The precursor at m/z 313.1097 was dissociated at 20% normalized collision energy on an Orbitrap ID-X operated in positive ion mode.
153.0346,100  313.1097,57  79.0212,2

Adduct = [M+H]+
Neutral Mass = 312.1023
Formula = C16H13FN4O2
Fragments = 153.0346 C8H6FO2+
Smiles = COc1ccc(F)cc1C(=O)Nc1cccc(-c2ncn[nH]2)c1
